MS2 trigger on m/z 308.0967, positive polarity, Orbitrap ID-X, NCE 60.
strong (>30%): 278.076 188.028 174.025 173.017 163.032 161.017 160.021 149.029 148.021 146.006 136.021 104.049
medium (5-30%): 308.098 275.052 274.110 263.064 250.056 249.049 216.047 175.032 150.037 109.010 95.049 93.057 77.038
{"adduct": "[M+H]+", "neutral_mass": "307.0892", "precursor_ion": "C16H14N5S+", "fragments": "275.052 C16H9N3S+, 216.047 C10H8N4S+, 136.021 C7H6NS+", "diagnostic_ions": "77.038 = phenyl", "formula": "C16H13N5S", "rdbe": "13", "groups": "aniline nitrogen, benzene ring, pyrazole, thiazole", "smiles": "Nc1[nH]nc(Nc2ccccc2)c1-c1nc2ccccc2s1"}
